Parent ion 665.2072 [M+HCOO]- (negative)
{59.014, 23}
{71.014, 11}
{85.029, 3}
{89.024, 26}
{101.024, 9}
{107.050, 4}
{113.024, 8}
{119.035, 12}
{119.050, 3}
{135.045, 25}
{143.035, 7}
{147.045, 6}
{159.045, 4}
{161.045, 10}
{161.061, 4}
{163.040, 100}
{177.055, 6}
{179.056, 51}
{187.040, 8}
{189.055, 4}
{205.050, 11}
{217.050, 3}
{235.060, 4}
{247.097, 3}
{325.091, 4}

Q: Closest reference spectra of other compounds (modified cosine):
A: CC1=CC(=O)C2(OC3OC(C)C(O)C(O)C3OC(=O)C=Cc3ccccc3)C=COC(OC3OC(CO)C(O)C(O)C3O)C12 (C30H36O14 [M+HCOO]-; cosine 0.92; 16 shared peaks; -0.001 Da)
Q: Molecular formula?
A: C30H36O14
Q: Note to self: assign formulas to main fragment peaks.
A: 179.056 C6H11O6-, 163.040 C9H7O3-, 135.045 C8H7O2-, 89.024 C3H5O3-, 59.014 C2H3O2-
Q: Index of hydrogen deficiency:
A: 13
Q: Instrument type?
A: Orbitrap ID-X
Q: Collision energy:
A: stepped or merged NCE 15/20/60
